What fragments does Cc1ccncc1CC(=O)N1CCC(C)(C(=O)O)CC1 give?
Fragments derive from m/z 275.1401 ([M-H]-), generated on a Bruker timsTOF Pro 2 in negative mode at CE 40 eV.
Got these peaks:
x <- c(106.067, 132.045, 142.087)
ab <- c(187, 101, 999)
Ion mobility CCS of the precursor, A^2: 171.9
